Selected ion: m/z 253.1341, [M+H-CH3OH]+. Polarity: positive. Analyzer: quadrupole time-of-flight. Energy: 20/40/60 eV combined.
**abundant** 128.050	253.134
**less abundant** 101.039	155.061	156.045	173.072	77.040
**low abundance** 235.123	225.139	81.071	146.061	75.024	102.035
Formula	C17H20N2O2
Precursor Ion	C16H17N2O+
Fragments	173.072 C10H9N2O+; 156.045 C10H6NO+; 155.061 C10H7N2+; 128.050 C9H6N+; 77.040 C6H5+
Diagnostic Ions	77.040 = phenyl
Smiles	COC1(C(C)NC(=O)c2nccc3ccccc23)CCC1
